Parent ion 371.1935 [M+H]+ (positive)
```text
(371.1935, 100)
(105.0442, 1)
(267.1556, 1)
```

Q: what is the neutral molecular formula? C17H22N8O2
Structure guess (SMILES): C(=NNc1nc(N2CCOCC2)nc(N2CCOCC2)n1)c1ccccn1
MS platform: Orbitrap ID-X
CE: NCE 20%
